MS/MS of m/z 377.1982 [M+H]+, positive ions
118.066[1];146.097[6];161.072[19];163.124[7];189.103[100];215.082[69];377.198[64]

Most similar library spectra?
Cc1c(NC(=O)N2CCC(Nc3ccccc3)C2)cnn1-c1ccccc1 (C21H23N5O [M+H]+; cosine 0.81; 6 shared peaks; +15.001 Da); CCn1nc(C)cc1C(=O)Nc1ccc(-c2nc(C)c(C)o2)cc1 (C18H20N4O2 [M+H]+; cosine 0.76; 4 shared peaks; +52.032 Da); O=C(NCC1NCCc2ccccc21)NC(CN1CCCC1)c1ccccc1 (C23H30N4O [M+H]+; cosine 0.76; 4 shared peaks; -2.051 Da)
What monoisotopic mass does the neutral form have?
376.1899
Possible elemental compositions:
C19H25FN4O3 (-0.4 ppm), C22H24N4O2 (+2.7 ppm), C14H28F4N4OS (-2.8 ppm), C11H24N10O5 (-5.8 ppm), C19H25F5N2 (-7.6 ppm); 68 CHNOPSFCl formulas within 10 ppm
Molecular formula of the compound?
C22H24N4O2
Key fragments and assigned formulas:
215.082 C12H11N2O2+, 189.103 C11H13N2O+, 161.072 C9H9N2O+
What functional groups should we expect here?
aniline nitrogen, urea, benzene ring, pyrrolidine
What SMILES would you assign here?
Cc1nc(-c2ccc(NC(=O)N3CCC(Nc4ccccc4)C3)cc2)oc1C
Which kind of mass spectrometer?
Bruker timsTOF Pro 2
CE:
20 eV
CCS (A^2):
205.9
